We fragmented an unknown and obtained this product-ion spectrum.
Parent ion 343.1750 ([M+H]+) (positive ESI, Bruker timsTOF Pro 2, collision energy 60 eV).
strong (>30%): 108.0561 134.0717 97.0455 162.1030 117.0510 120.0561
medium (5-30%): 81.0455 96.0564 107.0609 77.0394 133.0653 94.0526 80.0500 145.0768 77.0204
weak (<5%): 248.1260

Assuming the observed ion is [M+H]+, M is 343.1750 - 1.0073 = 342.1677 Da.
Taking C16H21F3N4O from the 47 candidates at 10 ppm (+2.9 ppm error, RDBE 7).
Working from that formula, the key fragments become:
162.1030 C9H12N3+, loss of C7H10F3NO
134.0717 C7H8N3+, loss of C9H14F3NO
133.0653 C9H9O+, loss of C7H13F3N4
120.0561 C6H6N3+, loss of C10H16F3NO
117.0510 C6H7F2+, loss of C10H15FN4O
108.0561 C5H6N3+, loss of C11H16F3NO
107.0609 C6H7N2+, loss of C10H15F3N2O
80.0500 C5H6N+, loss of C11H16F3N3O
77.0204 C3H3F2+, loss of C13H19FN4O
What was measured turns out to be O=C(NC1CCCN(c2cccnn2)C1)C1(C(F)(F)F)CCCC1, i.e. C16H21F3N4O.
